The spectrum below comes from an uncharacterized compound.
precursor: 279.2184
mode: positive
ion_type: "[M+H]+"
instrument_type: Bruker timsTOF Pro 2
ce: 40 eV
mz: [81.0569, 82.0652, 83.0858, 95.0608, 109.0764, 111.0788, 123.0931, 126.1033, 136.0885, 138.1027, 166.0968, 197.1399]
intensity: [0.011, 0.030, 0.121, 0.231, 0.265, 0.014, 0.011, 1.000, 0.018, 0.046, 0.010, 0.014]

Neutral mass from [M+H]+: 279.2184 - 1.0073 = 278.2111 Da.
Within 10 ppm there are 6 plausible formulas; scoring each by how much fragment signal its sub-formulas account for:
C15H26N4O +1.7 ppm, 100%
C13H31N2O2P -4.3 ppm, 69%
C8H23FN10 +7.2 ppm, 68%
Peak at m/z 166.0968: consistent with C8H12N3O+ from C15H26N4O, impossible for C13H31N2O2P.
Selected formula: C15H26N4O (error +1.7 ppm, RDBE 5).
Identify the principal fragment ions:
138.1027 C7H12N3+, loss of C8H15NO
126.1033 C6H12N3+, loss of C9H15NO
109.0764 C6H9N2+, loss of C9H18N2O
95.0608 C5H7N2+, loss of C10H20N2O
83.0858 C6H11+, loss of C9H16N4O
82.0652 C5H8N+, loss of C10H19N3O
Which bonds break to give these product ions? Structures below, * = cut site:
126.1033 *Nc1c(C)nn(C)c1C
109.0764 *c1c(C)nn(C)c1C
83.0858 *C1CCCCC1
Compound: Cc1nn(C)c(C)c1NC(=O)CN(C)C1CCCCC1; Formula: C15H26N4O
